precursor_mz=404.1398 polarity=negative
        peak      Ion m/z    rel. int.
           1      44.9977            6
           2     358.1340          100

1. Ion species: [M+HCOO]-
2. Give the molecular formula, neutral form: C17H21N5O2S
3. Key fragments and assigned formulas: 358.1340 C17H20N5O2S-
4. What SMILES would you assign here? Cc1cc2c(NC(C)c3cccc(S(=O)(=O)N(C)C)c3)nccn2n1
5. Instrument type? Orbitrap ID-X
6. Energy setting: NCE 15%
